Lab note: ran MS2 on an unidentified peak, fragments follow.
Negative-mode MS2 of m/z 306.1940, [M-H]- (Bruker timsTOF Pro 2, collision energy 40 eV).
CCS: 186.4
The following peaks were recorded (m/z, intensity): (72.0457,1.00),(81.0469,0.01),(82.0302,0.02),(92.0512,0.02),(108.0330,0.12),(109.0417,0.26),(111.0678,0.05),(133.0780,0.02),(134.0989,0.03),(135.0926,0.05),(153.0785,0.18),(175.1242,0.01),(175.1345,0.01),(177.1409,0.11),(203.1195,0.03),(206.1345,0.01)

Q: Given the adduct [M-H]-, what is the neutral mass? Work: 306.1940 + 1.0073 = 307.2013 Da.
Tolerance 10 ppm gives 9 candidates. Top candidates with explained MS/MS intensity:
C15H25N5O2 +1.5 ppm, 100%
C12H26FN5O3 -2.3 ppm, 64%
C10H26ClN9 +4.3 ppm, 75%
C14H29NO6 +5.8 ppm, 69%
C13H24F3N5 +9.4 ppm, 89%
Best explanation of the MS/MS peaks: C15H25N5O2 (+1.5 ppm, RDBE 6).
Fragment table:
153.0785 C6H9N4O-, loss of C9H15NO
111.0678 C4H7N4-, loss of C11H17NO2
109.0417 C5H5N2O-, loss of C10H19N3O
72.0457 C3H6NO-, loss of C12H18N4O
Matched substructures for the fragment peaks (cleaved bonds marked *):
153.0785 *n1cc(CN(C)C(C)=O)nn1
111.0678 *N(C)Cc1cn(*)nn1
72.0457 *N(C)C(C)=O
This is N-methyl-N-[(1-{[(4-methylcyclohexyl)carbamoyl]methyl}-1H-1,2,3-triazol-4-yl)methyl]acetamide (C15H25N5O2): CC(=O)N(C)Cc1cn(CC(=O)NC2CCC(C)CC2)nn1
Isomers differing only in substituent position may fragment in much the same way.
